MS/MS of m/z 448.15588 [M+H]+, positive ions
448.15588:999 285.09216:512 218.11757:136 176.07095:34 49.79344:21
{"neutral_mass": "447.1480", "formula": "C23H27Cl2N3O2", "fragments": "285.09216 C14H19Cl2N2+, 218.11757 C13H16NO2+, 176.07095 C10H10NO2+", "groups": "lactam, tertiary amine, aniline nitrogen, benzene ring, piperazine, aryl chloride", "name": "Aripiprazole", "smiles": "O=C1CCc2ccc(OCCCCN3CCN(c4cccc(Cl)c4Cl)CC3)cc2N1", "instrument": "Orbitrap ID-X", "collision_energy": "20% (normalized)"}
